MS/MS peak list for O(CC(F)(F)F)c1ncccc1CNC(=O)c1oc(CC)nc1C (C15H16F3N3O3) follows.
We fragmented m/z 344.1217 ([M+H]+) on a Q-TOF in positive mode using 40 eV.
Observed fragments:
84.0450 7 C4H6NO+
84.0812 3 C5H10N+
92.0501 18
97.0527 26 C5H7NO+
110.0605 7 C6H8NO+
111.0683 9 C6H9NO+
112.0762 100 C6H10NO+
123.0556 15 C6H7N2O+
138.0555 10 C7H8NO2+
154.0744 4
155.0814 4 C7H11N2O2+
161.0717 4
162.0532 9 C7H7F3N+
167.0820 4 C8H11N2O2+
190.0479 66 C8H7F3NO+
205.0588 9 C8H8F3N2O+
344.1221 34 C15H17F3N3O3+
Collision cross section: 175.1
